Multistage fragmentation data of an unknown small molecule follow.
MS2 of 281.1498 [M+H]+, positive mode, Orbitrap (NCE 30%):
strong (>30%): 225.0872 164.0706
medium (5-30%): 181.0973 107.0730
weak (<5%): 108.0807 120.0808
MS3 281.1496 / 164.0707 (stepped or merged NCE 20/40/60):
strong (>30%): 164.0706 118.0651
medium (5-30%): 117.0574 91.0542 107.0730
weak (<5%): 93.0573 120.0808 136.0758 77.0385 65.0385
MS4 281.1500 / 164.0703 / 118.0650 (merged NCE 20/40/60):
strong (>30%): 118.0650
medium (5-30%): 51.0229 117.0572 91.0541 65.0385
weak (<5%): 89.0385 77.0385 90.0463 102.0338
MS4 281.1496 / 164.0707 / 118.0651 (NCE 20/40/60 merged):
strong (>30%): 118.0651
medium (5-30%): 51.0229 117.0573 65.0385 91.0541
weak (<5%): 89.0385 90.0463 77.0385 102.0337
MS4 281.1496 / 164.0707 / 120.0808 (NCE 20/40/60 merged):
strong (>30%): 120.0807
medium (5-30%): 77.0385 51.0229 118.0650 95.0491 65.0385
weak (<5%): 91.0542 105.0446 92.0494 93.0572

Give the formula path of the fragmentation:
C14H21N2O4+, minus C5H11NO2 gives C9H10NO2+, minus CH2O2 gives C8H8N+
C14H21N2O4+, minus C5H11NO2 gives C9H10NO2+, minus CH2O2 gives C8H8N+
C14H21N2O4+, minus C5H11NO2 gives C9H10NO2+, minus CO2 gives C8H10N+
{"formula": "C14H20N2O4", "smiles": "Cc1cc(CC(NC(=O)OC(C)(C)C)C(=O)O)ccn1"}
